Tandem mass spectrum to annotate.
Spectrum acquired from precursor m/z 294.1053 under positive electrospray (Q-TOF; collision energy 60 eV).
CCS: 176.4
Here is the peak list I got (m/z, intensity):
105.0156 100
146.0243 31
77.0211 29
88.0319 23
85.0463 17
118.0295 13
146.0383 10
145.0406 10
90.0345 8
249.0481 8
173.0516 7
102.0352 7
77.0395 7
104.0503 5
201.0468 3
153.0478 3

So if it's [M+H]+, the molecule itself is 294.1053 - 1.0073 = 293.0980 Da.
Elemental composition C14H13F2N3O2 (+1.5 ppm, RDBE 9), picked from 35 formulas within 10 ppm.
Top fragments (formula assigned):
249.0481 C12H7F2N2O2+, loss of C2H7N
173.0516 C7H7F2N2O+, loss of C7H7NO
85.0463 C5H6F+, loss of C9H8FN3O2
77.0211 C3H3F2+, loss of C11H11N3O2
Substructure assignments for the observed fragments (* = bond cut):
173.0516 *c1noc(C2(C(F)F)CCC2)n1
This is 4-{5-[1-(difluoromethyl)cyclobutyl]-1,2,4-oxadiazol-3-yl}benzamide (C14H13F2N3O2): NC(=O)c1ccc(-c2noc(C3(C(F)F)CCC3)n2)cc1
